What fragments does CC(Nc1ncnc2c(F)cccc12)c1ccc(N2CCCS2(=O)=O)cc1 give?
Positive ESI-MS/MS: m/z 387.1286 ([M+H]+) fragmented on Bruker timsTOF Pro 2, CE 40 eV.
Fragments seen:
132.082	16
158.097	3
160.113	3	C11H14N+
164.062	17	C8H7FN3+
224.074	100	C11H14NO2S+
